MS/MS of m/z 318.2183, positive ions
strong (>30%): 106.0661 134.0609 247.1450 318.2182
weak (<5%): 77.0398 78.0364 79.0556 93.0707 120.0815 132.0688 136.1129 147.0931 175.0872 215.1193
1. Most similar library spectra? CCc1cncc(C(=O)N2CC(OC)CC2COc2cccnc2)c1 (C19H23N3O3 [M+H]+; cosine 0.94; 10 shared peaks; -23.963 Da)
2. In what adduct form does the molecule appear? [M+H]+
3. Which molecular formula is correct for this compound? C18H27N3O2
4. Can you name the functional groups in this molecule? amide, methoxy, tertiary amine, pyridine, pyrrolidine
5. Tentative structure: CCc1cncc(C(=O)N2CC(OC)CC2CN2CCCC2)c1
6. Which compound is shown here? 3-ethyl-5-[(2S,4S)-4-methoxy-2-[(pyrrolidin-1-yl)methyl]pyrrolidine-1-carbonyl]pyridine
7. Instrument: Bruker timsTOF Pro 2
8. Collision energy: stepped 20/40/60 eV
9. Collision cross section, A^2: 181.9
